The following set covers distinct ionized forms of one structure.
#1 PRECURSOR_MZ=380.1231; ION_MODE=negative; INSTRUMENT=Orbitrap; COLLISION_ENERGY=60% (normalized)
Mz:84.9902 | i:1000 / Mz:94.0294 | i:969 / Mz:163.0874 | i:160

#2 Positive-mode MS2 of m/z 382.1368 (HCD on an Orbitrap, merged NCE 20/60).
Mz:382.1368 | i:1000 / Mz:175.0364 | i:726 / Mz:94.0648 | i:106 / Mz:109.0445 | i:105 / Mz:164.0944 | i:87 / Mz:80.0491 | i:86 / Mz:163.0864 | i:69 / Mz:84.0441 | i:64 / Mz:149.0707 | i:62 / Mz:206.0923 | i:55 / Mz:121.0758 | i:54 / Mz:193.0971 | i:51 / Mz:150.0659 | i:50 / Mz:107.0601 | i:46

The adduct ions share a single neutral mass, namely 381.1304 from 380.1231 as [M-H]-, 381.1295 from 382.1368 as [M+H]+.
{"formula": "C18H18F3N3O3", "fragments": "from the [M-H]- precursor, 163.0874 C9H11N2O-; 84.9902 CF3O-", "smiles": "O=C(NCc1ccc(OC(F)(F)F)cc1)c1cncc(N2CCOCC2)c1"}
